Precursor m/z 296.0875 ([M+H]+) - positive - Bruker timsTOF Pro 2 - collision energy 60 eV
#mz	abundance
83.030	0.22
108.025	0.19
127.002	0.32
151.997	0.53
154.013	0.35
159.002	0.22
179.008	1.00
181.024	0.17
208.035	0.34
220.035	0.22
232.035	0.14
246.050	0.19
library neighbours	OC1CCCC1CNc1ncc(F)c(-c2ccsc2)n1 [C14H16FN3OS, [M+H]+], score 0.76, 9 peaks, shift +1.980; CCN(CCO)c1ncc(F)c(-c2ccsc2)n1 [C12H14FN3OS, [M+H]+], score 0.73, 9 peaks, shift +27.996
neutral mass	295.0791
formula	C13H14FN3O2S
smiles	OCC1CN(c2ncc(F)c(-c3ccsc3)n2)CC1O
